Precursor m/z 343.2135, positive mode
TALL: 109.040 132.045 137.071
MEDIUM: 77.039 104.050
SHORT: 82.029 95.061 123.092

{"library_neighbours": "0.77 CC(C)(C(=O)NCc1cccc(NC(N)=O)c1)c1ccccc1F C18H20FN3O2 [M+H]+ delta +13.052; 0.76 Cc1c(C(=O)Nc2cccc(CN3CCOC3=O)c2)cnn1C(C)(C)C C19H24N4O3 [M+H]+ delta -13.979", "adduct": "[M+H]+", "formula": "C19H26N4O2", "diagnostic_ions": "77.039 = phenyl", "smiles": "CCn1ncc(C(=O)Nc2ccccc2CN2CCC(O)CC2)c1C", "instrument": "Bruker timsTOF Pro 2", "collision_energy": "60 eV", "ccs": "185.9"}
